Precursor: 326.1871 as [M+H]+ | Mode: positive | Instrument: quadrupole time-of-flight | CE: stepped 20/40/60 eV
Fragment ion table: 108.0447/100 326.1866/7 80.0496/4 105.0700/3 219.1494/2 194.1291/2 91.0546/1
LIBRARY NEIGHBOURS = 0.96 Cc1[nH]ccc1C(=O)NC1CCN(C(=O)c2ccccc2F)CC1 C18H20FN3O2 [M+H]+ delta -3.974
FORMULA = C19H23N3O2
SMILES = Cc1[nH]ccc1C(=O)NC1CCN(C(=O)CCc2ccccc2)C1
